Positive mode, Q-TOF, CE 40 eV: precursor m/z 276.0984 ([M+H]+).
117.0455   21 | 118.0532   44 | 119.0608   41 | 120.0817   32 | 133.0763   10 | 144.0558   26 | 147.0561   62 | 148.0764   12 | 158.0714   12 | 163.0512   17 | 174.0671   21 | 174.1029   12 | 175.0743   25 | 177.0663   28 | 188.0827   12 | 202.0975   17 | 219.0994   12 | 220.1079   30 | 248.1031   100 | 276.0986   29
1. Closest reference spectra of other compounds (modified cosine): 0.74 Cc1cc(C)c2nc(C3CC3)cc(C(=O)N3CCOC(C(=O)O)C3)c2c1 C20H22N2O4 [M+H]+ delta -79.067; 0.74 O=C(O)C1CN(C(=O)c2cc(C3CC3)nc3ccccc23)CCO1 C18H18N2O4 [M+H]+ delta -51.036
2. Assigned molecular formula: C13H13N3O4
3. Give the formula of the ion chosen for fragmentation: C13H14N3O4+
4. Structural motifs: carboxylic acid; amide; pyridine; morpholine; imidazole
5. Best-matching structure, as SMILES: O=C(O)C1CN(C(=O)c2ccc3nccn3c2)CCO1
6. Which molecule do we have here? 4-{imidazo[1,2-a]pyridine-6-carbonyl}morpholine-2-carboxylic acid
